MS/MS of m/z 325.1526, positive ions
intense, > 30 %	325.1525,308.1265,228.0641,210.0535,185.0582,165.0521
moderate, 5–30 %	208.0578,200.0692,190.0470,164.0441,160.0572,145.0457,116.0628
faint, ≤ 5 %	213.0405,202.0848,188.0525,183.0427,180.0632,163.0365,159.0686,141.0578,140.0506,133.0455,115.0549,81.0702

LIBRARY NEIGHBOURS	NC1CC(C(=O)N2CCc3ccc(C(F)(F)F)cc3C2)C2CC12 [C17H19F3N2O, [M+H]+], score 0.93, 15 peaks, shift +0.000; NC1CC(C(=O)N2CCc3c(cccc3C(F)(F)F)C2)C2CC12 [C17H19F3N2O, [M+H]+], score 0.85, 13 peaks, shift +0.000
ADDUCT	[M+H]+
FORMULA	C17H19F3N2O
NEUTRAL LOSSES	H3N (ammonia) to 308.1265
SMILES	NC1CC(C(=O)N2CCc3cc(C(F)(F)F)ccc3C2)C2CC12
INSTRUMENT	Bruker timsTOF Pro 2
COLLISION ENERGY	20/40/60 eV combined
CCS	179.4
